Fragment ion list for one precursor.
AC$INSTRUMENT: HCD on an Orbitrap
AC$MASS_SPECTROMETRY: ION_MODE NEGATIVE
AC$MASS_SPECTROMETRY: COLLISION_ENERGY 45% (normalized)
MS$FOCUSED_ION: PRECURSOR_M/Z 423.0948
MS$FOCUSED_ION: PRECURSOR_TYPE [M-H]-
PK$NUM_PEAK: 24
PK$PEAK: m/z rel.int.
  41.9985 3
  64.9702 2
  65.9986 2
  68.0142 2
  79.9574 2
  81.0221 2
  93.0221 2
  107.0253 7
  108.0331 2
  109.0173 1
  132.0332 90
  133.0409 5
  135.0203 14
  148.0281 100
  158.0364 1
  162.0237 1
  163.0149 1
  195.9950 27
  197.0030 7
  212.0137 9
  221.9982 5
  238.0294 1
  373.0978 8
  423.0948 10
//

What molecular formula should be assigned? C18H18F2N4O4S
Translate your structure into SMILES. O=c1[nH]c2ccc(S(=O)(=O)N3CCN(c4ccccc4OC(F)F)CC3)cc2[nH]1
